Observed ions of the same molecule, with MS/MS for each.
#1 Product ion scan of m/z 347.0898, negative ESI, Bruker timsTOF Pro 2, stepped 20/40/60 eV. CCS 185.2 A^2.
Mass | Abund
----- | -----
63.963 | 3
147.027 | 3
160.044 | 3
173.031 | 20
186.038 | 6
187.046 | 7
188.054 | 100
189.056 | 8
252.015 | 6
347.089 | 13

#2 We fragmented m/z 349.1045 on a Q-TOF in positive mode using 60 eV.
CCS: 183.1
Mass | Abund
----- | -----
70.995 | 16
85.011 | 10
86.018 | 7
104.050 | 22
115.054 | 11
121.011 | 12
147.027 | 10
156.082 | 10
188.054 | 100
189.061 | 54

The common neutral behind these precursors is 348.0971 from 347.0898 as [M-H]-; 348.0972 from 349.1045 as [M+H]+.
Q: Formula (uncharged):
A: C17H20N2O2S2
Q: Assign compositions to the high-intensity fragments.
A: from the [M+H]+ precursor, 189.061 C11H11NS+; 188.054 C11H10NS+; 86.018 C4H6S+; 85.011 C4H5S+; 70.995 C3H3S+
Q: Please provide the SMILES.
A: c1ccccc1-c1nc(C)c(CS(=O)(=O)CCC(C)(C)C#N)s1
